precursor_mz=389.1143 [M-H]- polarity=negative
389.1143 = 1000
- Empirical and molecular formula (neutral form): C22H18N2O5
- MS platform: Orbitrap ID-X
- Collision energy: 20% (normalized)
